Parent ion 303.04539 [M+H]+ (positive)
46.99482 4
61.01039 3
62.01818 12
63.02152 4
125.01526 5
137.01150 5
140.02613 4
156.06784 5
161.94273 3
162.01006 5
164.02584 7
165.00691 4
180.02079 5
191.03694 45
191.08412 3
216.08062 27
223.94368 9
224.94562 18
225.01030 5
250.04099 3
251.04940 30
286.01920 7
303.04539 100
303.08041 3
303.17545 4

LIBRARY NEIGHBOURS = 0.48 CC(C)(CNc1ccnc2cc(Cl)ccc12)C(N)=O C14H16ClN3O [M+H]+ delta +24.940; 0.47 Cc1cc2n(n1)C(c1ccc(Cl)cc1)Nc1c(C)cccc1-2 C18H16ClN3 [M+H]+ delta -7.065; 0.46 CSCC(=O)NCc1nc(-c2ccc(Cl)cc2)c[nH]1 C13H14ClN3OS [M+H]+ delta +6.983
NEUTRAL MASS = 302.0378
CANDIDATE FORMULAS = C16H12Cl2N2 (+1.2 ppm), C17H9F3S (+1.3 ppm), C6H10Cl2F2N8 (+2.5 ppm), C7H10F3N4O4P (-3.5 ppm), C11H14N2O4S2 (-4.6 ppm); 36 CHNOPSFCl formulas within 5 ppm
FORMULA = C16H12Cl2N2
PRECURSOR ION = C16H13Cl2N2+
FRAGMENTS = 251.04940 C16H10ClN+; 216.08062 C16H10N+; 191.03694 C10H8ClN2+
SMILES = Nc1nc2cc(Cl)ccc2cc1Cc1ccc(Cl)cc1
INSTRUMENT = Orbitrap ID-X
COLLISION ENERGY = stepped or merged NCE 20/45/60
